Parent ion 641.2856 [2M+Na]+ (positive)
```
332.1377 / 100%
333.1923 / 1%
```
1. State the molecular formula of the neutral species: C18H19N3O2
2. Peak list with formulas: 332.1377 C18H19N3NaO2+
3. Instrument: Bruker timsTOF Pro 2
4. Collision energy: 60 eV
5. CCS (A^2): 267.4
